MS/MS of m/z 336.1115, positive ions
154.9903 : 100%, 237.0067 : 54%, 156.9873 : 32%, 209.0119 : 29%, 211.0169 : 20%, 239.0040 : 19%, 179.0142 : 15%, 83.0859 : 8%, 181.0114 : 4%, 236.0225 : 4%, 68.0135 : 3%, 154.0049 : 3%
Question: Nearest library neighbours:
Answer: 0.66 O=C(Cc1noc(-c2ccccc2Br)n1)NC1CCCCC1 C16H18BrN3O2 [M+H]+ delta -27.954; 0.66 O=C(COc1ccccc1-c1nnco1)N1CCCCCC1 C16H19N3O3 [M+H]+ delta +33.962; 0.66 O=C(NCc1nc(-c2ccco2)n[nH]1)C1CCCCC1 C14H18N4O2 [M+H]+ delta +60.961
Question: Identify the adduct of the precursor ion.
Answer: [M+H]+
Question: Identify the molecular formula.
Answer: C16H18ClN3O3
Question: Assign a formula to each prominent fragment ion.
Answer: 237.0067 C10H6ClN2O3+, 236.0225 C10H7ClN3O2+, 209.0119 C9H6ClN2O2+, 83.0859 C6H11+, 68.0135 C3H2NO+
Question: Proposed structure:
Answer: O=C(Cc1noc(-c2ccc(O)c(Cl)c2)n1)NC1CCCCC1
Question: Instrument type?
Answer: Bruker timsTOF Pro 2
Question: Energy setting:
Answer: 40 eV
Question: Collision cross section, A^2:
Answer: 185.1
